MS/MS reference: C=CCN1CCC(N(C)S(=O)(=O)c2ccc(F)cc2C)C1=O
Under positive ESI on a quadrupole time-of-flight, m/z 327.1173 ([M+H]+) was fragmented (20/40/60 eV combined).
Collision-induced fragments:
large, 30-100% | 109.0455 [C7H6F+]; 125.0860; 217.0647 [C8H13N2O3S+]; 327.1180 [C15H20FN2O3S+]
medium, 5-30% | 70.0659 [C4H8N+]; 83.0300; 96.0814 [C6H10N+]; 124.0762 [C7H10NO+]; 153.1029; 173.0072 [C7H6FO2S+]; 189.0698
small, 0-5% | 68.0504 [C4H6N+]; 89.0394; 137.0514; 137.1077 [C8H13N2+]; 242.0653 [C11H13FNO2S+]
Collision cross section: 169.2
